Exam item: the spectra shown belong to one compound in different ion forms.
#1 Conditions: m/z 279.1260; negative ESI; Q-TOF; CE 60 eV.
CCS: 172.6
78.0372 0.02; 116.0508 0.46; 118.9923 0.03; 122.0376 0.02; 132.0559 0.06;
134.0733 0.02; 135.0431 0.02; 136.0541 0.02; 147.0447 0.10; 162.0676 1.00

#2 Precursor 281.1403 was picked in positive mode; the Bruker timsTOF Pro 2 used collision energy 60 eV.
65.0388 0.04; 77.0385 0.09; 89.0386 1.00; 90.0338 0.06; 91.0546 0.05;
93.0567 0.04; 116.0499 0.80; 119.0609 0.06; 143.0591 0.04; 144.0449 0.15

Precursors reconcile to 280.1333 from 279.1260 as [M-H]-; 280.1330 from 281.1403 as [M+H]+.
1. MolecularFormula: C16H16N4O
2. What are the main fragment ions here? from the [M-H]- precursor, 162.0676 C8H8N3O-, 147.0447 C7H5N3O-, 132.0559 C7H6N3-, 116.0508 C8H6N-
3. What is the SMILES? Cc1ccc(C(=O)Nc2[nH]nc(C3CC3)c2C)cc1C#N
4. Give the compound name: 3-cyano-N-(3-cyclopropyl-4-methyl-1H-pyrazol-5-yl)-4-methylbenzamide
